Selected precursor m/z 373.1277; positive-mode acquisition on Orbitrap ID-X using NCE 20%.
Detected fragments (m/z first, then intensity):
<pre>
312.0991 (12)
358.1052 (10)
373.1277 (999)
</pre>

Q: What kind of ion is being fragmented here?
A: [M+H]+
Q: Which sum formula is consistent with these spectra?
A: C20H20O7
Q: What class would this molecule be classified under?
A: Phenylpropanoids and polyketides > Flavonoids
Q: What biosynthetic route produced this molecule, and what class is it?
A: Shikimates and Phenylpropanoids / Flavonoids / Flavones
Q: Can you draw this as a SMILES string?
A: COc1cc(OC)c2c(=O)cc(-c3cc(OC)c(OC)c(OC)c3)oc2c1
Q: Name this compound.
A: 5,7,3',4',5'-Pentamethoxyflavone
